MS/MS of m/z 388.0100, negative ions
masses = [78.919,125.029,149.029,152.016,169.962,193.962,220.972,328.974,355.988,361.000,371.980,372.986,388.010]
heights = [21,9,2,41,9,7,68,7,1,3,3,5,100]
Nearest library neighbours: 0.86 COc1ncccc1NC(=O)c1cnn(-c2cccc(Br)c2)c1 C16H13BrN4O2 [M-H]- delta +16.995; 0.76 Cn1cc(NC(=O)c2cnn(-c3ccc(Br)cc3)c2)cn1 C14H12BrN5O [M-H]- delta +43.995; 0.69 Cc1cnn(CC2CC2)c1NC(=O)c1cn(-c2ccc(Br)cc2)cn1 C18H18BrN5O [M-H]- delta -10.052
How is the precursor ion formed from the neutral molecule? [M-H]-
Neutral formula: C17H13BrFN3O2
Proposed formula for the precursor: C17H12BrFN3O2-
Which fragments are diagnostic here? 78.919 = bromide
Key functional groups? amide, methoxy, benzene ring, pyrazole, aryl fluoride, aryl bromide
Inferred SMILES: COc1cc(F)ccc1NC(=O)c1cnn(-c2ccc(Br)cc2)c1
MS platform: Bruker timsTOF Pro 2
Which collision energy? stepped 20/40/60 eV
Collision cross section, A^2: 185.4
